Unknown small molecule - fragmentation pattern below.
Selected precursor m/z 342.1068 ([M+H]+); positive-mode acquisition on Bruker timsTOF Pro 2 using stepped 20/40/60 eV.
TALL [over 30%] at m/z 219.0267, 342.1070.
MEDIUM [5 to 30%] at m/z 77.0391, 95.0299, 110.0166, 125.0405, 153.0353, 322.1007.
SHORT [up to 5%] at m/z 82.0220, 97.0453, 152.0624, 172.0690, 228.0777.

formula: C15H14F3N3O3
smiles: COc1ccc(OC(F)(F)F)c(C(=O)N2CCCc3n[nH]cc32)c1
